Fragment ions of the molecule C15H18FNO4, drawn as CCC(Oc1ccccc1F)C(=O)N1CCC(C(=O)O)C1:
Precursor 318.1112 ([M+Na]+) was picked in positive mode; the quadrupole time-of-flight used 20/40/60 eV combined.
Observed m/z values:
{83.0295, 4%} C5H4F+
{109.0458, 44%} C7H6F+
{137.0408, 14%} C8H6FO+
{138.0497, 3%}
{157.1000, 7%}
{166.1037, 3%} C10H13FN+
{192.0630, 3%} C8H11NNaO3+
{206.0785, 6%} C9H13NNaO3+
{235.1243, 6%}
{318.1126, 100%} C15H18FNNaO4+
